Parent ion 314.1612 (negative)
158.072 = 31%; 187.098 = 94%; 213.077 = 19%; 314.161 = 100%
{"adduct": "[M-H]-", "neutral_mass": "315.1695", "formula": "C16H21N5O2", "fragments": "213.077 C11H9N4O-; 187.098 C10H11N4-; 158.072 C9H8N3-", "smiles": "Cn1nccc1-c1ccc(CNC(=O)NC2CCOCC2)cn1", "instrument": "Orbitrap ID-X", "collision_energy": "20% (normalized)"}
